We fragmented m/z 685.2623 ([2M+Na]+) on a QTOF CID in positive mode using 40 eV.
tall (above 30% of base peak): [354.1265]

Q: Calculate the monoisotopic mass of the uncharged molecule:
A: 331.1354
Q: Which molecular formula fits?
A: C17H21N3O2S
